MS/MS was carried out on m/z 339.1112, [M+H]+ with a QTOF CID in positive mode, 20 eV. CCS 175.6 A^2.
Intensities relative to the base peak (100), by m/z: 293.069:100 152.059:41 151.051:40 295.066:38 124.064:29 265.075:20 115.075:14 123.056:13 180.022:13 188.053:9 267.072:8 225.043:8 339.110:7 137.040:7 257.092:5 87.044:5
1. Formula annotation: C16H19ClN2O4
2. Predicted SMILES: c1ccc(C)c(OCc2nnc(C3(OCC)CCOC3)o2)c1Cl
